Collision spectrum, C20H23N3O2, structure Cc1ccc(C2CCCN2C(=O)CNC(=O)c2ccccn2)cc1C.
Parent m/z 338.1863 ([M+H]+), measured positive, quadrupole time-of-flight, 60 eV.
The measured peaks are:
- large (above 30% of base peak): 78.034 / 106.029
- medium (5-30%): 91.054 / 105.070 / 119.086 / 129.070 / 131.086 / 135.056 / 144.094 / 159.117
- small (below 5%): 115.054 / 117.071 / 128.062 / 142.078 / 143.085
